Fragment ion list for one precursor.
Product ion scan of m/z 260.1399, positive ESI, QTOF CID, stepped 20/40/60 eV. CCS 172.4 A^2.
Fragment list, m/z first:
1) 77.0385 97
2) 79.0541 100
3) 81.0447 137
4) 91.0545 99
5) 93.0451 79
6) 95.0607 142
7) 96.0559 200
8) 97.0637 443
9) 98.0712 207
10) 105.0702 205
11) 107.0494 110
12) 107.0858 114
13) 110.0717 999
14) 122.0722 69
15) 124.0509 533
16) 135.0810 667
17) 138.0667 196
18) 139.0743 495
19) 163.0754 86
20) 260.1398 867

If [M+H]+ is correct, the neutral compound is 260.1399 - 1.0073 = 259.1326 Da.
Entry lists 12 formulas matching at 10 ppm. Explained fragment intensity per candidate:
C14H17N3O2 +2.1 ppm, 99%
C11H18FN3O3 -2.3 ppm, 97%
C7H14FN9O +8.1 ppm, 97%
Equal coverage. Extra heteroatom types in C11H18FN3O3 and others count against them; C14H17N3O2 stands (+2.1 ppm, RDBE 8).
Key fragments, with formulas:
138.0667 C6H8N3O+, loss of C8H10O
135.0810 C9H11O+, loss of C5H7N3O
124.0509 C5H6N3O+, loss of C9H12O
110.0717 C5H8N3+, loss of C9H10O2
105.0702 C8H9+, loss of C6H9N3O2
98.0712 C4H8N3+, loss of C10H10O2
96.0559 C4H6N3+, loss of C10H12O2
Fragment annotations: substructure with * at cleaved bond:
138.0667 *CC(=O)Nc1c[nH]nc1C
135.0810 *COc1ccc(C)c(C)c1
124.0509 *C(=O)Nc1c[nH]nc1C
105.0702 *c1ccc(C)c(C)c1
Taken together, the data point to Cc1ccc(OCC(=O)Nc2c[nH]nc2C)cc1C (C14H17N3O2).
